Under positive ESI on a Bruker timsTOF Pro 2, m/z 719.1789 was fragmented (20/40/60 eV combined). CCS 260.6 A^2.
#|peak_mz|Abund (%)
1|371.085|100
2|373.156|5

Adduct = [2M+Na]+
Neutral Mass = 348.0944
Formula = C17H17FN2O3S
